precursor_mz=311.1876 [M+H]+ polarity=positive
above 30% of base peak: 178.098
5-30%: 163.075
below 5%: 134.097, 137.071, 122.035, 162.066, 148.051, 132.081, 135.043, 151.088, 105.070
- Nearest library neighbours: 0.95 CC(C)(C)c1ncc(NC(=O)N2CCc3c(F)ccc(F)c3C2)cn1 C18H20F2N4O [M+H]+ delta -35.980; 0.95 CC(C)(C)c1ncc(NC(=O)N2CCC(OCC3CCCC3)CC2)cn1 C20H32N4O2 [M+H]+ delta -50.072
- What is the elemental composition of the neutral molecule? C18H22N4O
- State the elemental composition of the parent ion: C18H23N4O+
- What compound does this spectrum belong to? N-(2-tert-butylpyrimidin-5-yl)-1,2,3,4-tetrahydroisoquinoline-2-carboxamide
- Translate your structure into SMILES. CC(C)(C)c1ncc(NC(=O)N2CCc3ccccc3C2)cn1
- Which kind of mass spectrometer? Bruker timsTOF Pro 2
- Which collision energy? 40 eV
- Collision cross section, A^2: 186.0
